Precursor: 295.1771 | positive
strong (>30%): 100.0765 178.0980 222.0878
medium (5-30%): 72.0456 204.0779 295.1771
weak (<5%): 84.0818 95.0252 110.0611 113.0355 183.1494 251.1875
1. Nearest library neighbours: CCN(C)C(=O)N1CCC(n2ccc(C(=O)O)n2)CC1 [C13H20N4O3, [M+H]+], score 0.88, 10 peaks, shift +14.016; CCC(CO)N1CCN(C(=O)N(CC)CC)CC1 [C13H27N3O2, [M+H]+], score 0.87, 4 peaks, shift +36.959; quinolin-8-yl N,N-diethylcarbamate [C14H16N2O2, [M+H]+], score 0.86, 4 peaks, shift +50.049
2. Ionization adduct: [M+H]+
3. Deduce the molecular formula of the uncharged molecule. C14H22N4O3
4. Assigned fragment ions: 222.0878 C10H12N3O3+; 178.0980 C9H12N3O+; 100.0765 C5H10NO+
5. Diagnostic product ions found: 84.0818 = tetrahydropyridinium (piperidine type)
6. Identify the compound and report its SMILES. CCN(CC)C(=O)N1CCC(n2ccc(C(=O)O)n2)CC1
7. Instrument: Bruker timsTOF Pro 2
8. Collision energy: 20 eV
9. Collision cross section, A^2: 163.4
